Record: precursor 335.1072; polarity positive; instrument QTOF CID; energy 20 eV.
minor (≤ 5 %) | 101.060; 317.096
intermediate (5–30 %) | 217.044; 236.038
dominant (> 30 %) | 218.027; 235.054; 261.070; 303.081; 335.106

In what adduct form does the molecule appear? [M+H]+. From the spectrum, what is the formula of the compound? C16H18N2O4S. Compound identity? methyl 3-{[2-(2-methoxyphenyl)-1,3-thiazol-4-yl]formamido}butanoate. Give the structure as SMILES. COC(=O)CC(C)NC(=O)c1csc(-c2ccccc2OC)n1.
